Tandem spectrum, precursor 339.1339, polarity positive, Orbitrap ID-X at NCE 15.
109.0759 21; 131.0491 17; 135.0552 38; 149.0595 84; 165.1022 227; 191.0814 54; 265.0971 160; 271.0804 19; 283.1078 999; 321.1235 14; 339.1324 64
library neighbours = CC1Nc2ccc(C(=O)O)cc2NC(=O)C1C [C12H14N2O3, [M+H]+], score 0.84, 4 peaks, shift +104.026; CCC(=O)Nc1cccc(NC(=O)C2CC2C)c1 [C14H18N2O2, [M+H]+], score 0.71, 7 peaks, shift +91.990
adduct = [M+H]+
neutral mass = 338.1267
formula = C19H18N2O4
fragments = 283.1078 C16H15N2O3+; 265.0971 C16H13N2O2+; 191.0814 C10H11N2O2+; 165.1022 C9H13N2O+; 149.0595 C9H9O2+
smiles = CCC(=O)Nc1ccc(NC(=O)CC2OC(=O)c3ccccc32)cc1
